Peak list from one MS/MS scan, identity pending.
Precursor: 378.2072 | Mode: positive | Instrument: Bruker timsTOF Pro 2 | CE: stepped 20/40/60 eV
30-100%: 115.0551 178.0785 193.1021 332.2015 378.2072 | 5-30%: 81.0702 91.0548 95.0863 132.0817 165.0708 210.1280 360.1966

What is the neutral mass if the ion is [M+H]+? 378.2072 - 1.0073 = 377.1999 Da.
The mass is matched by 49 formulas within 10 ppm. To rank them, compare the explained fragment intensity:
C24H27NO3 +2.2 ppm, 100%
C18H28N5O2P +4.9 ppm, 100%
C17H24FN7O2 +6.3 ppm, 100%
C22H29F2NS +2.8 ppm, 95%
C22H24FN5 -4.4 ppm, 95%
Equal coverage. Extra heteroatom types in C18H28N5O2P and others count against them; C24H27NO3 stands (+2.2 ppm, RDBE 12).
Candidate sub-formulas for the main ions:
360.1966 C24H26NO2+, loss of water (H2O)
332.2015 C23H26NO+, loss of formic acid (or H2O + CO) (CH2O2)
193.1021 C15H13+, loss of C9H15NO3
178.0785 C14H10+, loss of C10H18NO3
132.0817 C9H10N+, loss of C15H18O3
115.0551 C9H7+, loss of C15H21NO3
91.0548 C7H7+, loss of C17H21NO3; benzyl/tropylium
Give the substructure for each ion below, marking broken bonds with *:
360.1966 *C(=O)C1CCC(CC(=O)N2Cc3ccccc3CC2c2ccccc2)CC1
332.2015 *C1CCC(CC(=O)N2Cc3ccccc3CC2c2ccccc2)CC1
193.1021 *Cc1ccccc1CC(*)c1ccccc1
178.0785 *c1ccccc1CC(*)c1ccccc1
Formula C24H27NO3 - structure C1CC(C(=O)O)CCC1CC(=O)N1Cc2ccccc2CC1c1ccccc1.
